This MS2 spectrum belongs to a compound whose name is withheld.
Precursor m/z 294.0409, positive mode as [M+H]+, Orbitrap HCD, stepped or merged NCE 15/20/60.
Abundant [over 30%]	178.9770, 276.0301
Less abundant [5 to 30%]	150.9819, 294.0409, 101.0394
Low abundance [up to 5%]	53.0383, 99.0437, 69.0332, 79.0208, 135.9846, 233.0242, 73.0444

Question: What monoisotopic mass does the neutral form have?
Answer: 293.0333
Question: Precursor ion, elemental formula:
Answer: C11H11F3NO3S+
Question: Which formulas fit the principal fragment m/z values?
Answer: 276.0301 C11H9F3NO2S+, 178.9770 C6H2F3OS+, 150.9819 C5H2F3S+, 53.0383 C4H5+
Question: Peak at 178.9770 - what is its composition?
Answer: C6H2F3OS+
Question: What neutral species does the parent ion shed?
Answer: H2O (water) to 276.0301
Question: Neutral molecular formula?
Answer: C11H10F3NO3S
Question: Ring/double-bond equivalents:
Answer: 6
Question: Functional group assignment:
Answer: carboxylic acid, amide, thiophene, trifluoromethyl
Question: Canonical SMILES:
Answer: O=C(NCC1(C(=O)O)CC1)c1cscc1C(F)(F)F
